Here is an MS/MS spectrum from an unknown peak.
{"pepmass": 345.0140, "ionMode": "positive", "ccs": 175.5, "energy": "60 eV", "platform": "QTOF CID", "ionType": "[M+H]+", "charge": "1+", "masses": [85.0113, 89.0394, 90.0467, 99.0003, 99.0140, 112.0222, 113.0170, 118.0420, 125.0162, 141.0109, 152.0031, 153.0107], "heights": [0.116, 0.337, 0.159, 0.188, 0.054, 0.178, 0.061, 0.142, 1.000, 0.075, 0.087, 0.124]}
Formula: C13H13ClN2O3S2
Smiles: O=S(=O)(NCCc1cscn1)c1cc(Cl)cc2c1OCC2
Name: 5-chloro-N-[2-(1,3-thiazol-4-yl)ethyl]-2,3-dihydro-1-benzofuran-7-sulfonamide
